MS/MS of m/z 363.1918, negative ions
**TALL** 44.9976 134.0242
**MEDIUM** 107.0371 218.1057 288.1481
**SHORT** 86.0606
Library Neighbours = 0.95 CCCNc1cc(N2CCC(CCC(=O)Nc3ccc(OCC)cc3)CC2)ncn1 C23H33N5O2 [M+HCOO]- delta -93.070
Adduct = [M+HCOO]-
Formula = C18H26N2O3
Fragments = 288.1481 C16H20N2O3-, 218.1057 C12H14N2O2-, 134.0242 C7H4NO2-, 107.0371 C6H5NO-
Groups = amide, benzene ring, piperidine
Smiles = CCCC(=O)N1CCC(C(=O)Nc2ccc(OCC)cc2)CC1
Instrument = Orbitrap ID-X
Collision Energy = 60% (normalized)
